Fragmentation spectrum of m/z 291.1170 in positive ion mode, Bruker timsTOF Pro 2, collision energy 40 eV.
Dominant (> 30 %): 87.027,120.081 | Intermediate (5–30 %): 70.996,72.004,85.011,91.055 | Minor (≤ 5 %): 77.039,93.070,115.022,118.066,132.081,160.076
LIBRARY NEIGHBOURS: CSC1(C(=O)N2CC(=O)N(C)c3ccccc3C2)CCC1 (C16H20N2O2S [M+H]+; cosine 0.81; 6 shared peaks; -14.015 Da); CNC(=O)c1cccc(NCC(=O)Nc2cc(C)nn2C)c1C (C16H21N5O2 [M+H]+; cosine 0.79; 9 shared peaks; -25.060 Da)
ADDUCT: [M+H]+
CANDIDATE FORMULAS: C8H18N8S2 (+0.5 ppm), C23H14 (+0.6 ppm), C15H18N2O2S (+2.8 ppm), C10H18F4N2OS (+7.3 ppm); 38 CHNOPSFCl formulas within 10 ppm
FORMULA: C15H18N2O2S
FRAGMENTS: 120.081 C8H10N+, 91.055 C7H7+, 87.027 C4H7S+
SMILES: CSC1(C(=O)N2CC(=O)N(C)c3ccccc3C2)CC1
